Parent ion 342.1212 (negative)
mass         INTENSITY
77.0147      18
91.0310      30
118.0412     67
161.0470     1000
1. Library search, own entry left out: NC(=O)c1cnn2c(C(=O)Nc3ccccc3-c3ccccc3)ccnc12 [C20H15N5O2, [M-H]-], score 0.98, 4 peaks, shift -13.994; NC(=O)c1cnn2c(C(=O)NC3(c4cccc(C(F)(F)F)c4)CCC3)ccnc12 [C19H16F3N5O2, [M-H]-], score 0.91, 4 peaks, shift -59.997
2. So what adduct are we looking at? [M-H]-
3. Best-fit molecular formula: C16H17N5O4
4. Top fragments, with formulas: 161.0470 C7H5N4O-; 118.0412 C6H4N3-
5. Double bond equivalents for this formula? 11
6. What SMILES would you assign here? C(N)(=O)c1cnn2c(C(=O)N3CC4CCCC4(C(=O)O)C3)ccnc12
7. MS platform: Bruker timsTOF Pro 2
8. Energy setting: 40 eV
9. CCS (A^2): 183.3
